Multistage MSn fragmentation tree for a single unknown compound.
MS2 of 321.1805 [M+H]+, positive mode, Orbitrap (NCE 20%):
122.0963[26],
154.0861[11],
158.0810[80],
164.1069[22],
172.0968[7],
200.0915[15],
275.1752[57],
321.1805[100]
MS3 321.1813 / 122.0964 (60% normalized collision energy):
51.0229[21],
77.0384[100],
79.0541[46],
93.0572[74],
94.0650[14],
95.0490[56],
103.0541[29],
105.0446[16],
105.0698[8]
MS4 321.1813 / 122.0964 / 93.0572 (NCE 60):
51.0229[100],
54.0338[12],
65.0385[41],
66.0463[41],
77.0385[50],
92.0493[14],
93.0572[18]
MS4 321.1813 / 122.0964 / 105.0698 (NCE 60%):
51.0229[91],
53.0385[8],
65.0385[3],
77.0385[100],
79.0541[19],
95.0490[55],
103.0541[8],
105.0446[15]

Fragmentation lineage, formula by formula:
C17H25N2O4+, minus C9H13NO4 gives C8H12N+, minus C2H5 gives C6H7N+
C17H25N2O4+, minus C9H13NO4 gives C8H12N+, minus H3N gives C8H9+
{"formula": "C17H24N2O4", "smiles": "O=C(O)C(CC(=O)Nc1ccccc1CC)NCC1CCCO1"}
